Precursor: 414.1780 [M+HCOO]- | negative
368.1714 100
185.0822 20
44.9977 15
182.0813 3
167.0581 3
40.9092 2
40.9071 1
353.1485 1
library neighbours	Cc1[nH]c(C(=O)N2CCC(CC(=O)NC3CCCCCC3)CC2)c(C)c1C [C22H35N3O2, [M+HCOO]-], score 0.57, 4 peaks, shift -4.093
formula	C19H23N5O3
rdbe	11
smiles	COc1cc(NCc2ccc3nc(N)nc(N)c3c2C)cc(OC)c1OC
name	trimetrexate
instrument	Orbitrap ID-X
collision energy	NCE 20%
